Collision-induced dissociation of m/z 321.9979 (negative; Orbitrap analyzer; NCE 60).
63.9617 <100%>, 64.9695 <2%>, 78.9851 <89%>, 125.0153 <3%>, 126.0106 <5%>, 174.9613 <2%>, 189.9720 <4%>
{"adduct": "[M-H]-", "candidate_formulas": "C17H6FNO3S (-0.2 ppm), C11H14ClNO4S2 (-0.3 ppm), C12H7ClFN5OS (+2.4 ppm), C11H9Cl2F2N3O2 (+3.7 ppm); 43 CHNOPSFCl formulas within 5 ppm", "formula": "C11H14ClNO4S2", "precursor_ion": "C11H13ClNO4S2-", "smiles": "C1C(C)(NS(=O)(=O)c2ccc(Cl)cc2)CCS1(=O)=O", "name": "4-chloro-N-(3-methyl-1,1-dioxothiolan-3-yl)benzenesulfonamide"}
